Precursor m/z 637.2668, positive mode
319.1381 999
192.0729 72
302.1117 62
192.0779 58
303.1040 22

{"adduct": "[2M+H]+", "formula": "C13H17F3N4O2", "instrument": "Bruker timsTOF Pro 2", "collision_energy": "40 eV", "ccs": "232.5"}
